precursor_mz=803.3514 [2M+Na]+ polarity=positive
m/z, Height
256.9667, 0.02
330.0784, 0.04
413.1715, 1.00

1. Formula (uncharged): C21H22N6O2
2. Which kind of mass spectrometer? Bruker timsTOF Pro 2
3. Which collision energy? 60 eV
4. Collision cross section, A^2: 267.2
